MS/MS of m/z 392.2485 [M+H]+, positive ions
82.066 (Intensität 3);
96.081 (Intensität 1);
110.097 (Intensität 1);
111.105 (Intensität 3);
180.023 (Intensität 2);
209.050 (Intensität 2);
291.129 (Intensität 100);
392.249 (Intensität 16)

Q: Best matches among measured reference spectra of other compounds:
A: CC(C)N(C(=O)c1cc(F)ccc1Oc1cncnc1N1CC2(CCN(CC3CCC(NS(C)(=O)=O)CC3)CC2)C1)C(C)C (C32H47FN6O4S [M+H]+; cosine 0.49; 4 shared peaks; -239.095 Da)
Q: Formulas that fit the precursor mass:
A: C20H33N5OS (+1.6 ppm), C18H35FN3O3P (+3.1 ppm), C14H33ClF3N7 (-6.6 ppm), C17H37N5OS2 (-7.0 ppm); 31 CHNOPSFCl formulas within 10 ppm
Q: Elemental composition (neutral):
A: C20H33N5OS
Q: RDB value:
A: 7
Q: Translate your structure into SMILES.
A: C(C)N(CCC1CCN(Cc2cc(=O)n3nc(C)sc3n2)CC1)CC(C)C
Q: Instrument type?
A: Bruker timsTOF Pro 2
Q: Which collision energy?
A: 20/40/60 eV combined
Q: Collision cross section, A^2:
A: 194.5
